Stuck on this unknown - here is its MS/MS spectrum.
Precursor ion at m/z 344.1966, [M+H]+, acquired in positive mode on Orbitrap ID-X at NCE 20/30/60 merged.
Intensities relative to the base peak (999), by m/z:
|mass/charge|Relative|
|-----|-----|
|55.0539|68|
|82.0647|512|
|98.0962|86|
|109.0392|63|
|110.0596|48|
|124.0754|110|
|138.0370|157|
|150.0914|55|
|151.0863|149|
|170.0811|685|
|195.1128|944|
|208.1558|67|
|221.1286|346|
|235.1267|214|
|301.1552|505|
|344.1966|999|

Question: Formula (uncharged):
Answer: C19H25N3O3
Question: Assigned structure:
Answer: COc1ccccc1N1CCN(C(=O)c2nc(C(C)C)oc2C)CC1
Question: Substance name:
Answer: 1-(2-METHOXYPHENYL)-4-[5-METHYL-2-(PROPAN-2-YL)-1,3-OXAZOLE-4-CARBONYL]PIPERAZINE
